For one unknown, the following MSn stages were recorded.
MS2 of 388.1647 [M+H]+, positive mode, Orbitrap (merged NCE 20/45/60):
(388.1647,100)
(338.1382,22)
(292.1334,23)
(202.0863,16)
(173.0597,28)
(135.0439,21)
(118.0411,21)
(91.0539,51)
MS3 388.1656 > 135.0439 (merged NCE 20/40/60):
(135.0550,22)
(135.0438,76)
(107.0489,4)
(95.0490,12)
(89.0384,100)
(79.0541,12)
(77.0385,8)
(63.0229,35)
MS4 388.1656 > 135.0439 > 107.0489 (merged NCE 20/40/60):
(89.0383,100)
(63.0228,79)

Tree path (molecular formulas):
C23H22N3O3+ -(C15H15N3O)-> C8H7O2+ -(CO)-> C7H7O+
Question: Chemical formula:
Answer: C23H21N3O3
Question: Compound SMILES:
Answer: O=C1OC2(CCCN(C(=O)c3ccc(Cn4ccnc4)cc3)C2)c2ccccc21
